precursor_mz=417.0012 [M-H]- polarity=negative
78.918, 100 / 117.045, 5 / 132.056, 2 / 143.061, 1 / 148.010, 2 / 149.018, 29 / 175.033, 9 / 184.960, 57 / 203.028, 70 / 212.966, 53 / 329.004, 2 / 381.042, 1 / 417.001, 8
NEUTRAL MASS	418.0099
FORMULA	C17H15BrN4O2S
NAME	KH7
SMILES	CC(Sc1nc2ccccc2[nH]1)C(=O)NN=Cc1cc(Br)ccc1O
INSTRUMENT	Orbitrap ID-X
COLLISION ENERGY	NCE 15/20/60 merged
